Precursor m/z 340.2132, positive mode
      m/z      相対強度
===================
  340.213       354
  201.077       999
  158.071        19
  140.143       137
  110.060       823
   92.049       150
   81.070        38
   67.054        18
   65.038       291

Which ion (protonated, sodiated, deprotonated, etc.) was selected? [M+H]+
Assigned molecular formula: C19H25N5O
Formula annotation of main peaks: 201.077 C10H9N4O+, 110.060 C6H8NO+, 65.038 C5H5+
SMILES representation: CC1CCN(C(=O)Nc2cnn(Cc3ccccn3)c2)CC12CCC2
Instrument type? Orbitrap ID-X, MSn scans merged into one pseudo-MS2
Which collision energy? merged NCE 20/30/40/60
